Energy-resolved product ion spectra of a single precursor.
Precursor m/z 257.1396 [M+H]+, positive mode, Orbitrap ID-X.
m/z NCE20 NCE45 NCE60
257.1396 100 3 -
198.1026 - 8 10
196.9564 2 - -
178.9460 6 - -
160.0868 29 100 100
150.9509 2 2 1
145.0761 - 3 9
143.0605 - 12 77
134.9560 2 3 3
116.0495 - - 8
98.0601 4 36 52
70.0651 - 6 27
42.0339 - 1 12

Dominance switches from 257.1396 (C14H17N4O+) to 160.0868 (C9H10N3+) across the collision energy range.
Deduce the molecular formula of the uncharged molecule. C14H16N4O
Output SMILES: Cc1ccc2ncnc(NC3CC(=O)N(C)C3)c2c1
